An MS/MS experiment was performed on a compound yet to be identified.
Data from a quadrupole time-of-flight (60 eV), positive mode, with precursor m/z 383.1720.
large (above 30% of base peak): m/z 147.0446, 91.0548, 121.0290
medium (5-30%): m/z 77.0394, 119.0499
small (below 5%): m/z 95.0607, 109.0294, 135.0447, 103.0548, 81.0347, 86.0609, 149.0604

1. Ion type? [M+H]+
2. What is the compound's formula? C20H22N4O4
3. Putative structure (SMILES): CCN(CC1COc2ccccc2O1)C(=O)c1cc(Cn2cc(C)cn2)on1
